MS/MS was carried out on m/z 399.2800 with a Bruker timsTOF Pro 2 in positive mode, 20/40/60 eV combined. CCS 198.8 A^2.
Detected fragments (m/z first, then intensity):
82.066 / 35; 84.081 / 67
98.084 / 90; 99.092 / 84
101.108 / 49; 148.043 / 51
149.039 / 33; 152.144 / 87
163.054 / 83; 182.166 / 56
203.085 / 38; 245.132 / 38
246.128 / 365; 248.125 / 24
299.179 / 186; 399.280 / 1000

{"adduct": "[M+H]+", "formula": "C20H38N4O2S", "smiles": "C1CN(C2CCN(S(=O)(=O)N3CCC4(CCCCC4)CC3)CC2)CCN1C"}
